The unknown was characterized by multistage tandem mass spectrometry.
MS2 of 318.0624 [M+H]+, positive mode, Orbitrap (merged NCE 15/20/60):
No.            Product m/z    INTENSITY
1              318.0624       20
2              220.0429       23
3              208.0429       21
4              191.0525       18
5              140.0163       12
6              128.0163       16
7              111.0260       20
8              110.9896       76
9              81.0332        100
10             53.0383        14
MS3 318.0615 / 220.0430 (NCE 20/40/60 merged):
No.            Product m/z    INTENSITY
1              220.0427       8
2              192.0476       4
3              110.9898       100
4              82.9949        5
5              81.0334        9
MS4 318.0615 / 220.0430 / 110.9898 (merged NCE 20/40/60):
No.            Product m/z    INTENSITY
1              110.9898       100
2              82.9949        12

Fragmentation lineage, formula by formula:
C16H16NO2S2+, minus C5H6S gives C11H10NO2S+, minus C6H7NO gives C5H3OS+
What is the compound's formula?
C16H15NO2S2
Inferred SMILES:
O=C(c1cccs1)N(CCc1cccs1)Cc1ccoc1
